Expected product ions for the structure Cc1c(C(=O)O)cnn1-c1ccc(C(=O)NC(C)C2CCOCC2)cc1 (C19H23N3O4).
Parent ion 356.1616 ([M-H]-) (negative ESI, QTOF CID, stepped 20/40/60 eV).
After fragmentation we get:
92.0505[24.3] 157.0766[12.4] 247.1448[25.5] 312.1718[100.0] 356.1630[27.0]
